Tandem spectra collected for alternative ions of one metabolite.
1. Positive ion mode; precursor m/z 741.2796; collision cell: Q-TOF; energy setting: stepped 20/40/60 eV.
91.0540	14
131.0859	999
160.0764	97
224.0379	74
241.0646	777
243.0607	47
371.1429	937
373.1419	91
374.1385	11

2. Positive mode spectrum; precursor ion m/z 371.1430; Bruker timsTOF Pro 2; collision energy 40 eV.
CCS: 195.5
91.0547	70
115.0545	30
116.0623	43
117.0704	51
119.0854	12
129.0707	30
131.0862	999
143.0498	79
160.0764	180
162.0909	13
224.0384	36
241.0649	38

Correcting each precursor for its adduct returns 370.1362 from 741.2796 as [2M+H]+, 370.1357 from 371.1430 as [M+H]+.
Predicted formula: C20H22N2O3S
Determine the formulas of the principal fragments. from the [2M+H]+ precursor, 224.0379 C10H10NO3S+; 160.0764 C10H10NO+; 131.0859 C10H11+
What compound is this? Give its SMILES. Cc1cccc2c1CCC2NC(=O)c1cc2c(c(S(N)(=O)=O)c1)CCC2
What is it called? N-(4-methyl-2,3-dihydro-1H-inden-1-yl)-7-sulfamoyl-2,3-dihydro-1H-indene-5-carboxamide
